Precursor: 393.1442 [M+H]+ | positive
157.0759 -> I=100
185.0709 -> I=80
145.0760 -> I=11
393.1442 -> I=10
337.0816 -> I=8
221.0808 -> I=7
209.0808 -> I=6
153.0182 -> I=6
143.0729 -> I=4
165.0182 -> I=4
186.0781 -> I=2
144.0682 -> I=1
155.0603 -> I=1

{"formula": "C22H20N2O5", "fragments": "337.0816 C18H13N2O5+, 221.0808 C12H13O4+, 185.0709 C11H9N2O+, 157.0759 C10H9N2+, 145.0760 C9H9N2+", "groups": "amide, ketone, phenol, benzene ring, pyridine", "smiles": "CC1(C)CC(=O)c2c(O)cc(OCC(=O)Nc3cccc4ncccc34)cc2O1", "name": "2-[(5-hydroxy-2,2-dimethyl-4-oxo-3,4-dihydro-2H-chromen-7-yl)oxy]-N-(5-quinolinyl)acetamide", "instrument": "Orbitrap ID-X", "collision_energy": "45% (normalized)"}
